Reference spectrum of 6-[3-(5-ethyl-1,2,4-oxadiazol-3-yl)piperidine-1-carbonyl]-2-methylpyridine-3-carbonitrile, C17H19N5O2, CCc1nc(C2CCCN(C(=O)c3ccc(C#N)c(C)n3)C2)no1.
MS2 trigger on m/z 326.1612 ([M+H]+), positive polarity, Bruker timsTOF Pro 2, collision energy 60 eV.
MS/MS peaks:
80.050 (24), 90.034 (510), 117.045 (999), 124.086 (29), 135.056 (29), 152.083 (51)
